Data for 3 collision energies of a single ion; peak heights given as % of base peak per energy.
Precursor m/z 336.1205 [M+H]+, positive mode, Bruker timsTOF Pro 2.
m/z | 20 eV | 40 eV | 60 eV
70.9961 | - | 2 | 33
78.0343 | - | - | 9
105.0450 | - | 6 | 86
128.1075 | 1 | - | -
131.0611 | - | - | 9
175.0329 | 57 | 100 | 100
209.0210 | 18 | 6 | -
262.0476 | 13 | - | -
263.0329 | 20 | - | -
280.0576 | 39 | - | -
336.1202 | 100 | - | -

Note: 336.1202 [C16H22N3OS2+] is the top peak at low CE, replaced by 175.0329 [C9H7N2S+] once the energy is high.
Q: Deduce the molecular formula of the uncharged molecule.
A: C16H21N3OS2
Q: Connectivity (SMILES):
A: CC(C)(C)NC(=O)CCSCc1csc(-c2ccccn2)n1
